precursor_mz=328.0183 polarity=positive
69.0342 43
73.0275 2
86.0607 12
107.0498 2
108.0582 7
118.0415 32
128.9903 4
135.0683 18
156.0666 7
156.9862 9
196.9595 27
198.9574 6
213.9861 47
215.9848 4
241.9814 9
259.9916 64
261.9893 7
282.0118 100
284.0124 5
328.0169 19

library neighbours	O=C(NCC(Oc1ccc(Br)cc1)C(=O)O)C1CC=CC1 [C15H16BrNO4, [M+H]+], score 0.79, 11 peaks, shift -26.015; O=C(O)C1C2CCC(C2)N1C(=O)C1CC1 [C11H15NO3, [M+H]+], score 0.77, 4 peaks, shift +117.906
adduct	[M+H]+
formula	C13H14BrNO4
fragments	282.0118 C12H13BrNO2+; 259.9916 C9H11BrNO3+; 213.9861 C8H9BrNO+
neutral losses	CH2O2 (formic acid (or H2O + CO)) to 282.0118
rdbe	7
smiles	C(NC(=O)C1CC1)C(Oc1ccc(Br)cc1)C(=O)O
instrument	Bruker timsTOF Pro 2
collision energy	stepped 20/40/60 eV
ccs	241.6
